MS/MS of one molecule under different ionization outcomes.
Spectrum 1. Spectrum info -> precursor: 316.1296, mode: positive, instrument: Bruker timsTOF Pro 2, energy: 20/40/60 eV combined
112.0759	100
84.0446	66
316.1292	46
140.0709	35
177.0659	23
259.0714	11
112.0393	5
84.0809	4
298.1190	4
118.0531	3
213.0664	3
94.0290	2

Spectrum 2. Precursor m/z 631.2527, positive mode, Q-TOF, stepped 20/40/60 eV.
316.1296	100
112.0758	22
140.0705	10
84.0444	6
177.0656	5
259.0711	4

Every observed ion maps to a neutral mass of 315.1223 from 316.1296 as [M+H]+, 315.1227 from 631.2527 as [2M+H]+.
{"formula": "C16H17N3O4", "fragments": "from the [M+H]+ precursor, 259.0714 C13H11N2O4+, 177.0659 C9H9N2O2+, 140.0709 C7H10NO2+, 112.0759 C6H10NO+, 84.0446 C4H6NO+", "smiles": "O=C1c2c(NC(=O)C3CC(=O)N(CC)C3)cccc2C(=O)N1C"}
